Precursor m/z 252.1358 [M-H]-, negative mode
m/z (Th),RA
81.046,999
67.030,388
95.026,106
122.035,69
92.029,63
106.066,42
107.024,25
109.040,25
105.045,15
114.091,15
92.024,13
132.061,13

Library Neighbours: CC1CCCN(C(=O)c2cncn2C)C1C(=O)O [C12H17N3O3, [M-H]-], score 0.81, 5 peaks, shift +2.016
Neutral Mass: 253.1426
Formula: C12H19N3O3
Precursor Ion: C12H18N3O3-
Smiles: Cn1cncc1C(=O)N(CC(=O)O)CC(C)(C)C
Name: 2-[N-(2,2-dimethylpropyl)-1-(1-methyl-1H-imidazol-5-yl)formamido]acetic acid
Instrument: Bruker timsTOF Pro 2
Collision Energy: 60 eV
Ccs: 161.0
